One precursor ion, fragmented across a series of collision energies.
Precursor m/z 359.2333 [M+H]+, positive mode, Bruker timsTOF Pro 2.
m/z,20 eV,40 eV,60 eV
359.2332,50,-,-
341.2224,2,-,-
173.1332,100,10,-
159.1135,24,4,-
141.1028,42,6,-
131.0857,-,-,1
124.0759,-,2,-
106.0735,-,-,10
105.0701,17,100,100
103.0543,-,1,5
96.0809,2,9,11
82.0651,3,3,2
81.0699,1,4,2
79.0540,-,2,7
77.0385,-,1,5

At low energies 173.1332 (C13H17+) dominates the spectrum; 105.0701 (C8H9+) does so at high energies.
Key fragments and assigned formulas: 173.1332 C13H17+, 159.1135 C7H15N2O2+, 141.1028 C7H13N2O+, 105.0701 C8H9+, 96.0809 C6H10N+
Provide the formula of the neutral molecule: C21H30N2O3
Molecule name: 2-{3-hydroxy-1-[1-(2-methylphenyl)cyclohexanecarbonyl]piperidin-3-yl}acetamide
Inferred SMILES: Cc1ccccc1C1(C(=O)N2CCCC(O)(CC(N)=O)C2)CCCCC1
